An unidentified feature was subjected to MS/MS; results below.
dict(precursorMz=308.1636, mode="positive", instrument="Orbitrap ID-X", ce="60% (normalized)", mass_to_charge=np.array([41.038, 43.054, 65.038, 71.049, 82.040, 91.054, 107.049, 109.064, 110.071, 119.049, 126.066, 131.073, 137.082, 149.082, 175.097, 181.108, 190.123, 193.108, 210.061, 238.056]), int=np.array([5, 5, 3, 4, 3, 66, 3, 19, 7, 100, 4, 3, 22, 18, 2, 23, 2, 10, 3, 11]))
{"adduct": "[M+H]+", "formula": "C20H21NO2", "smiles": "CC1=CC(C)(C)Nc2ccc(OC(=O)c3cccc(C)c3)cc21"}
